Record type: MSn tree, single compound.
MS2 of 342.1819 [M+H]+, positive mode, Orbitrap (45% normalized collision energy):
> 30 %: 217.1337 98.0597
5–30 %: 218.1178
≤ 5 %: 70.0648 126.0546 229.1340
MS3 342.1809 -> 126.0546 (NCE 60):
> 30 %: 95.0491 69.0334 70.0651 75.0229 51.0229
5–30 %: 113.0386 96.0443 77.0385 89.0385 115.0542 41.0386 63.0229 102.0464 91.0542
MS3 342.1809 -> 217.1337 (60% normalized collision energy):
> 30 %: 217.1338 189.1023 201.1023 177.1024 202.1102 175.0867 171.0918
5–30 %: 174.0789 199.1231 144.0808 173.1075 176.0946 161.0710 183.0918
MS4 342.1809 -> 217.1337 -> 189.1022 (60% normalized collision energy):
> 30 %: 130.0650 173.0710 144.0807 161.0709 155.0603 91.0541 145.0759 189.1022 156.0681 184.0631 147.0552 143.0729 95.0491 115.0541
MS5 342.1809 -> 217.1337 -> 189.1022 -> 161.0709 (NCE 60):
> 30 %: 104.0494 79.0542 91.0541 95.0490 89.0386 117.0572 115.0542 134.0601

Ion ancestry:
C19H24N3O3+ -(C13H16N2O)-> C6H8NO2+
C19H24N3O3+ -(C6H7NO2)-> C13H17N2O+ -(C2H4)-> C11H13N2O+ -(C2H4)-> C9H9N2O+
Which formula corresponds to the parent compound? C19H23N3O3. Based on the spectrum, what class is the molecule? Organic acids and derivatives > Carboxylic acids and derivatives > Amino acids, peptides, and analogues. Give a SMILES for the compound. Cc1oc2nc3c(c(NC(=O)CN4CCCC4=O)c2c1C)CCCC3. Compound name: Coluracetam.
